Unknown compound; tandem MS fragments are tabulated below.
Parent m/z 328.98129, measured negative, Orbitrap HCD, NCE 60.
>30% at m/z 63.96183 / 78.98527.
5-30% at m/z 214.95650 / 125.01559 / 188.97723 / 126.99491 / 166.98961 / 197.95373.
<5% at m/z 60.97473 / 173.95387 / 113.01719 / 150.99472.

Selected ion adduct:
[M-H]-
Suggest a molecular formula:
C12H11ClN2O3S2
Propose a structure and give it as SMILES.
Cc1csc(NC(=O)CS(=O)(=O)c2ccc(Cl)cc2)n1
Which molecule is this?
2-[(4-chlorophenyl)sulfonyl]-N-(4-methyl-1,3-thiazol-2-yl)acetamide
